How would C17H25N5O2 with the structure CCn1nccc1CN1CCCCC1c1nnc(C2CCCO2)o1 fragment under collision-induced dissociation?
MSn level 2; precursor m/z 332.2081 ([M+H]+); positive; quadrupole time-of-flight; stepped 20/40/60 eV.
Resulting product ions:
strong (>30%): 192.150 [C11H18N3+] 109.077 [C6H9N2+]
medium (5-30%): 81.046 [C4H5N2+]
weak (<5%): 139.087 [C7H11N2O+]
